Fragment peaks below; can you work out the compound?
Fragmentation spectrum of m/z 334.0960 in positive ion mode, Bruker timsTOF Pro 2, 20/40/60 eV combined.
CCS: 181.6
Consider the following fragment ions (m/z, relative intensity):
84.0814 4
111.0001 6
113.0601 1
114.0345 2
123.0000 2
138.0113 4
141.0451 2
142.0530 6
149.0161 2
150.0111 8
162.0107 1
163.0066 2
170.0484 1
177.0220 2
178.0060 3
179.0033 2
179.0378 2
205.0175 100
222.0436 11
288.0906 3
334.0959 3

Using [M+H]+, the arithmetic 334.0960 - 1.0073 gives 333.0887 Da for M.
Note: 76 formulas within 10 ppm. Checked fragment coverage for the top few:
C11H13F2N5O5 +0.7 ppm, 98%
C12H17FN3O5P -0.8 ppm, 98%
C9H15F4N5O2S +1.4 ppm, 96%
C16H16ClN3O3 +2.1 ppm, 99%
C15H16N3O4P +2.6 ppm, 99%
C16H16ClN3O3 and C15H16N3O4P explain the fragments about equally well. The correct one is C16H16ClN3O3 (+2.1 ppm, RDBE 10).
Fragment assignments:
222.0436 C10H9ClN3O+, loss of C6H8O2
205.0175 C10H6ClN2O+, loss of C6H11NO2
142.0530 C9H6N2+, loss of C7H11ClNO3
111.0001 C6H4Cl+, loss of C10H13N3O3
84.0814 C5H10N+, loss of C11H7ClN2O3
Substructure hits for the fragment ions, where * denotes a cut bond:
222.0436 *NC(=O)c1cnn(-c2cccc(Cl)c2)c1
205.0175 *C(=O)c1cnn(-c2cccc(Cl)c2)c1
142.0530 *c1cccc(-n2cc(*)cn2)c1
111.0001 *c1cccc(Cl)c1
What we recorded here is 2-{[1-(3-chlorophenyl)-1H-pyrazol-4-yl]formamido}-2-cyclopropylpropanoic acid, with formula C16H16ClN3O3 and SMILES C1CC1C(C)(NC(=O)c1cnn(-c2cccc(Cl)c2)c1)C(=O)O.
